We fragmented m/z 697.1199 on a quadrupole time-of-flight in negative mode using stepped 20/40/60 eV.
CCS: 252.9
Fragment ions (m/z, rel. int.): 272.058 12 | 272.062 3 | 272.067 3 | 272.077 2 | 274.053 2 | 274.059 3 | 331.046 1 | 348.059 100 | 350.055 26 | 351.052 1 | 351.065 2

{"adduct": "[2M-H]-", "neutral_mass": "349.0652", "formula": "C16H16ClN3O2S"}
